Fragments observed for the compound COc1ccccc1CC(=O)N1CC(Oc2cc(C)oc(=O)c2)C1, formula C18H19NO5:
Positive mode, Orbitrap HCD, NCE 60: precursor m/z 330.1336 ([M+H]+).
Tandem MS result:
strong (>30%): 56.0492 91.0538 121.0644 127.0386
medium (5-30%): 93.0695 109.0644 147.0800
